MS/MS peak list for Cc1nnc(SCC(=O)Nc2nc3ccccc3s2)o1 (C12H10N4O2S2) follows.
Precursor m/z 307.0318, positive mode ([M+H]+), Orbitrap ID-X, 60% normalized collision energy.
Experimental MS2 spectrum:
(151.0323, 100)
(167.9937, 24)
(149.0167, 19)
(43.0177, 19)
(163.0325, 18)
(115.0499, 15)
(97.0103, 12)
(136.0213, 8)
(177.0116, 7)
(150.0246, 7)
(124.0211, 5)
(55.0289, 4)
(117.0114, 3)
